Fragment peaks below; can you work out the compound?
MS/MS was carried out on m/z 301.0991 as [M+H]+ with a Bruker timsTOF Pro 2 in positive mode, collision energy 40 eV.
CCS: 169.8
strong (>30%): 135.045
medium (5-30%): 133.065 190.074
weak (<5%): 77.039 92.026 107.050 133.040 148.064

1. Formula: C16H13FN2O3
2. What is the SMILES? COc1ccc(-c2nnc(COc3ccccc3F)o2)cc1
3. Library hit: 2-[(2-fluorophenoxy)methyl]-5-(4-methoxyphenyl)-1,3,4-oxadiazole
